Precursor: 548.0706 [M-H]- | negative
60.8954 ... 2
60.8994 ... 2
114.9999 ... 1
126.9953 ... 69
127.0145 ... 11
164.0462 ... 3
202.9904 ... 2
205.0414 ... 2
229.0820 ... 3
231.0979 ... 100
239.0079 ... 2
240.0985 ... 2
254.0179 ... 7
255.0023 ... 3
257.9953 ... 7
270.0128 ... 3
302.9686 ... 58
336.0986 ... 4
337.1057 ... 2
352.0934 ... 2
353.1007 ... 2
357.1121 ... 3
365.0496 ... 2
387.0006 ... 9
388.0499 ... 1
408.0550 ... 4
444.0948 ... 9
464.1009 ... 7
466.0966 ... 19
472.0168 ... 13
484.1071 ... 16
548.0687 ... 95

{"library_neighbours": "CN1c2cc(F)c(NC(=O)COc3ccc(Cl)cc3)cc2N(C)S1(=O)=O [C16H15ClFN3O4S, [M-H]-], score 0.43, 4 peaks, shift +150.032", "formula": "C21H22ClF2N3O8S", "groups": "amide, methoxy, sulfonamide, carbamate, benzene ring, piperazine, aryl fluoride", "smiles": "C1C(C(=O)NO)N(S(=O)(=O)c2cc(F)c(Oc3ccc(Cl)cc3)c(F)c2)CCN1C(=O)OCCOC", "instrument": "Orbitrap ID-X", "collision_energy": "NCE 20"}
